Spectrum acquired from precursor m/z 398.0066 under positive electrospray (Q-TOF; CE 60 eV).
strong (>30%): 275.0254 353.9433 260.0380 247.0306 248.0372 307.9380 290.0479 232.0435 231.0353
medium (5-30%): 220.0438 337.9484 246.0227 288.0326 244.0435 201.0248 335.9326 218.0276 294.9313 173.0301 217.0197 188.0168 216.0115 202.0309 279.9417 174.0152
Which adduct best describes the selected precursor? [M+H]+. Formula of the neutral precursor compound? C16H16BrNO4S. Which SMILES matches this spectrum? CCOc1c(Br)cc(C=Cc2ncc(C(=O)OC)s2)cc1OC.
